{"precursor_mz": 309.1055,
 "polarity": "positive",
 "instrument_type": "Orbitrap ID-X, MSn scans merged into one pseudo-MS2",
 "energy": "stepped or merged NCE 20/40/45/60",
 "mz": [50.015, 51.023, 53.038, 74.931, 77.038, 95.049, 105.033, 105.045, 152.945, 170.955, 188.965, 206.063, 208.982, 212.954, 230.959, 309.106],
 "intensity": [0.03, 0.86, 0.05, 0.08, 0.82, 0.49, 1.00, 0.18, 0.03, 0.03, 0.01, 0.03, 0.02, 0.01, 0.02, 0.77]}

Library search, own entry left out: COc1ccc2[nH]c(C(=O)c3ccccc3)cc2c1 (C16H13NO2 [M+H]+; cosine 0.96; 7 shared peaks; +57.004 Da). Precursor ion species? [M+H]+. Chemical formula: C18H16N2OS. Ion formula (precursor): C18H17N2OS+. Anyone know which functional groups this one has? benzene ring; imidazole. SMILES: Cc1ccc(-n2c(C)cn(C(=O)c3ccccc3)c2=S)cc1.
